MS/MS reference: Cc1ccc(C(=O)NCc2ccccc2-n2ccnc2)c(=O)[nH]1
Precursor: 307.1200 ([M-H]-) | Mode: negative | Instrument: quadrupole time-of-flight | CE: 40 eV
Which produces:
[{66.0346, 70},{67.0301, 208},{92.0503, 228},{102.0350, 20},{106.0302, 21},{108.0453, 1000},{133.0407, 161},{134.0244, 30},{136.0395, 74},{143.0610, 317},{151.0526, 200},{152.0511, 24},{163.0491, 22},{247.0889, 21},{289.1112, 107},{307.1233, 57}]
CCS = 177.5
